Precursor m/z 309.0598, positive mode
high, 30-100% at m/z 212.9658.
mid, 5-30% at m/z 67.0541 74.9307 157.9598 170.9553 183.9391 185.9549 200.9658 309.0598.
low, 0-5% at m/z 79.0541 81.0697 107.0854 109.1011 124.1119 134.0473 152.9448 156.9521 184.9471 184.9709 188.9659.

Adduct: [M+H]+
Formula: C14H17BrN2O
Precursor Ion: C14H18BrN2O+
Fragments: 212.9658 C7H6BrN2O+; 185.9549 C6H5BrNO+; 183.9391 C6H3BrNO+
Smiles: O=C(NCCC1=CCCCC1)c1cncc(Br)c1
Instrument: Orbitrap ID-X
Collision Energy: 45% (normalized)
